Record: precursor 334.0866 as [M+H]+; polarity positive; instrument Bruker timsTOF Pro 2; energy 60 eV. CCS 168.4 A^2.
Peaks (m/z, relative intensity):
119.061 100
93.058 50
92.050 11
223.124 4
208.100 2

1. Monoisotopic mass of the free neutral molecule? 333.0783
2. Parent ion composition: C15H16N3O4S+
3. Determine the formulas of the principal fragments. 119.061 C7H7N2+; 93.058 C6H7N+; 92.050 C6H6N+
4. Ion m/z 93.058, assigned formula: C6H7N+
5. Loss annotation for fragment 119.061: C8H9NO4S
6. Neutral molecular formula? C15H15N3O4S
7. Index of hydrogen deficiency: 10
8. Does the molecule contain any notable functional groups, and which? aniline nitrogen, nitro, sulfonamide, benzene ring, pyridine
9. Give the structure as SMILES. N1(S(=O)(=O)c2c(C)ccc(C)c2[N+](=O)[O-])CCc2cnccc21
